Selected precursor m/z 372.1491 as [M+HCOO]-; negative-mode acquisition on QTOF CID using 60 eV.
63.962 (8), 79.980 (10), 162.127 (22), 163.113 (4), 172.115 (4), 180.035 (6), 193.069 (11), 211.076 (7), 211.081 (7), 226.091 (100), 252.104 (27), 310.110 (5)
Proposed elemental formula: C16H25NO4S
Formula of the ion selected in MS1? C17H26NO6S-
Interpreted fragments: 226.091 C11H16NO2S-; 211.081 C11H15O2S-; 193.069 C11H13OS-; 180.035 C5H10NO4S-; 79.980 H2NO2S-; 63.962 O2S-
Write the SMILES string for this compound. Cc1ccc(C(C)(C)C)cc1S(=O)(=O)NC1CC(O)C(O)C1
